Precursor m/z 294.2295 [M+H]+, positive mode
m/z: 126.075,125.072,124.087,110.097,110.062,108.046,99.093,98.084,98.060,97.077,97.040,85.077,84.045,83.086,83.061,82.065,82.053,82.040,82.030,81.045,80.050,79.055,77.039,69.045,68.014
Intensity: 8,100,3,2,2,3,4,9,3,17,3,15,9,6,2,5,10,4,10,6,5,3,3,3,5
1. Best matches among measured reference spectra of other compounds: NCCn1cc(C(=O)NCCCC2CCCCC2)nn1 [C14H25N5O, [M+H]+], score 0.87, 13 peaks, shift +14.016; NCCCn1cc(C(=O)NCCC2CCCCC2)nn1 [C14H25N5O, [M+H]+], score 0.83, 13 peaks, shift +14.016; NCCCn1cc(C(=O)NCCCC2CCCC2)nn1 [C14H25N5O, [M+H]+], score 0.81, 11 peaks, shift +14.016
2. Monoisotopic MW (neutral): 293.2216
3. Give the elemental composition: C15H27N5O
4. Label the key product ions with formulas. 84.045 C4H6NO+, 83.086 C6H11+, 82.030 C4H4NO+, 81.045 C4H5N2+, 68.014 C3H2NO+
5. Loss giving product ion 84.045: C11H22N4
6. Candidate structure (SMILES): NCCCn1cc(C(=O)NCCCC2CCCCC2)nn1
7. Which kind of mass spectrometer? Bruker timsTOF Pro 2
8. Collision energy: 60 eV
9. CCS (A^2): 194.7
